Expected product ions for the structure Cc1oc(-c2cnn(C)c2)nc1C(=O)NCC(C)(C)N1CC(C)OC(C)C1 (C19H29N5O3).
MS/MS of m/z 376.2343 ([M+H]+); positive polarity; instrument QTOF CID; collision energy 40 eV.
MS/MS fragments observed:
DOMINANT, 30-100% at m/z 190.0618.
INTERMEDIATE, 5-30% at m/z 162.0671 / 120.0565 / 261.1359.
MINOR, 0-5% at m/z 208.0726 / 116.1079 / 243.1248 / 148.0515 / 98.0974.
CCS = 201.2
